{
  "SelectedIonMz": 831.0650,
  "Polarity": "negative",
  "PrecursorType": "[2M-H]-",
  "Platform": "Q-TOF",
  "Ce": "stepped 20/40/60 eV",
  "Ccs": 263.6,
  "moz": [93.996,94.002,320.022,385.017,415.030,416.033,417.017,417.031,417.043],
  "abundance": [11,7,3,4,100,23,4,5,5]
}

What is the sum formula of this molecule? C17H18Cl2N2O4S
Exercise: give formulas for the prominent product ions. 93.996 CH4NO2S-
Structural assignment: CNS(=O)(=O)c1cc(C(=O)N2CCc3c(Cl)cc(Cl)cc3C2C)c(C)o1
Common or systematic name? 4-(5,7-dichloro-1-methyl-1,2,3,4-tetrahydroisoquinoline-2-carbonyl)-N,5-dimethylfuran-2-sulfonamide
